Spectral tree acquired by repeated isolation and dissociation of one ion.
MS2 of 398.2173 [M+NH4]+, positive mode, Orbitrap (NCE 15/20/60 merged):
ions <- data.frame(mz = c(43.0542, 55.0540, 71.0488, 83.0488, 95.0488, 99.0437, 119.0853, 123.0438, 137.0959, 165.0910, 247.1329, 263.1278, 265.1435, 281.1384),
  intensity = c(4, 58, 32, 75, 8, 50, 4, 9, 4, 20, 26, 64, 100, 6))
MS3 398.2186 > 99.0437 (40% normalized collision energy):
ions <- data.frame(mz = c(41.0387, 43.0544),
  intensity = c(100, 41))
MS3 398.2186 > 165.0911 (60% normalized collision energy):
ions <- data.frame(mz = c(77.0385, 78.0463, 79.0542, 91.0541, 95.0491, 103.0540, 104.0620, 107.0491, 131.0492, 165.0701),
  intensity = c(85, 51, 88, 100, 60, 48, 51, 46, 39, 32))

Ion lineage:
C20H32NO7+ -(C15H25NO5)-> C5H7O2+
C20H32NO7+ -(C10H19NO5)-> C10H13O2+
1. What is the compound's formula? C20H28O7
2. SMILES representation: CC=C(C)C(=O)OC1C=C(CO)C(=O)C(OC(=O)C(C)=CCO)C1C(C)C
3. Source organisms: Sphaeranthus confertifolius
